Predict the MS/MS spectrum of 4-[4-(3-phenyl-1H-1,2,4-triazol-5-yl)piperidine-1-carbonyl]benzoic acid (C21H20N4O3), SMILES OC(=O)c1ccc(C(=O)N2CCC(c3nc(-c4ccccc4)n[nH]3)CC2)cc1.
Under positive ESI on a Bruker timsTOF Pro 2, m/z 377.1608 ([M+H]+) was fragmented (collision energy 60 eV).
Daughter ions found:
strong (>30%): 121.0294 149.0260
medium (5-30%): 93.0345 103.0184
weak (<5%): 75.0240 139.0399 146.0724 172.0877
Collision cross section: 193.0
